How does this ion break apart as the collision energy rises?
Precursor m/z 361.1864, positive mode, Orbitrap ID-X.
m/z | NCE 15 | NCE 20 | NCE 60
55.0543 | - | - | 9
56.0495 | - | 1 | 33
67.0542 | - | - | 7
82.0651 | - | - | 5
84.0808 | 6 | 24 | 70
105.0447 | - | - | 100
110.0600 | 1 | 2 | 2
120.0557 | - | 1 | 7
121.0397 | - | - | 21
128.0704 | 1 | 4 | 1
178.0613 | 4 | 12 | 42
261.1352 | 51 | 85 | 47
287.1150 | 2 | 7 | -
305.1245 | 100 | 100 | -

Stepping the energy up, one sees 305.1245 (C14H17N4O4+) lose its lead to 105.0447 (C6H5N2+).
Adduct	[M+H]+
Formula	C18H24N4O4
Smiles	CC(C)(C)OC(=O)N1CCC(OCc2nc(-c3ccncc3)no2)CC1
